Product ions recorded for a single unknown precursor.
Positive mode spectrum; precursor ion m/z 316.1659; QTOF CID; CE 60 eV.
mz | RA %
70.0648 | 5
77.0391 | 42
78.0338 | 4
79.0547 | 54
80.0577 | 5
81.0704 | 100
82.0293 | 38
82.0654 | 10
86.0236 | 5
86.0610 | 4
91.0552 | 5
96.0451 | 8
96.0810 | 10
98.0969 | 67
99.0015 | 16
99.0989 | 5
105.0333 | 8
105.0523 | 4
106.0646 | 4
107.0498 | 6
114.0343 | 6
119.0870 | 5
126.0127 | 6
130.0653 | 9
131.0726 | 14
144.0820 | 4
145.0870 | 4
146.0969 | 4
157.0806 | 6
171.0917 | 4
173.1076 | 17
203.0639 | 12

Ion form [M+H]+; neutral M computed as 316.1659 - 1.0073 = 315.1586.
Formula: C17H21N3O3, +1.1 ppm, RDBE 9 (one of 34 candidates at 10 ppm).
My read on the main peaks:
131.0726 C9H9N+, loss of C8H13N2O3
130.0653 C9H8N+, loss of C8H14N2O3
98.0969 C6H12N+, loss of C11H10N2O3
96.0810 C6H10N+, loss of C11H12N2O3
82.0654 C5H8N+, loss of C12H14N2O3
82.0293 C4H4NO+, loss of C13H18N2O2
81.0704 C6H9+, loss of C11H13N3O3
79.0547 C6H7+, loss of C11H15N3O3
77.0391 C6H5+, loss of C11H17N3O3; phenyl
Substructures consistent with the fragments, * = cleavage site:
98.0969 *C1CC(C)CN(*)C1
96.0810 *C1CC(C)CN(*)C1
82.0293 *c1onc(C)c1*
79.0547 *c1ccccc1
Everything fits Cc1noc(-c2ccccc2)c1NC(=O)N1CC(C)CC(O)C1, a C17H21N3O3 molecule.
